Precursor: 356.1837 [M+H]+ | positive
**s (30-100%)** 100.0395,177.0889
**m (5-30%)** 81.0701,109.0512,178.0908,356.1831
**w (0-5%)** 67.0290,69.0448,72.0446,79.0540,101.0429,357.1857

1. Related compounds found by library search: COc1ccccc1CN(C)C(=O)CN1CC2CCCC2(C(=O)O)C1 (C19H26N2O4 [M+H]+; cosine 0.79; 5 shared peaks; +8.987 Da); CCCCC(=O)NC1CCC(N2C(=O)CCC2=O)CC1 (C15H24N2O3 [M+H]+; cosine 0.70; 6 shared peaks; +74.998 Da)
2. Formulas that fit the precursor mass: C14H30FN3O2S2 (+0.2 ppm), C15H30ClNO6 (+0.7 ppm), C17H21N7O2 (+2.1 ppm), C18H26FNO5 (-8.7 ppm); 46 CHNOPSFCl formulas within 10 ppm
3. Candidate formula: C17H21N7O2
4. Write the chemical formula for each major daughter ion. 177.0889 C7H9N6+, 109.0512 C4H5N4+, 100.0395 C4H6NO2+, 81.0701 C6H9+, 72.0446 C3H6NO+
5. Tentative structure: Nc1nc(NC2CCC(N3C(=O)CCC3=O)CC2)cc(-n2cccn2)n1
6. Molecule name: 1-(4-{[2-amino-6-(1H-pyrazol-1-yl)pyrimidin-4-yl]amino}cyclohexyl)pyrrolidine-2,5-dione
7. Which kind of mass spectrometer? Bruker timsTOF Pro 2
8. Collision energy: 40 eV
9. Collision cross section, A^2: 184.7
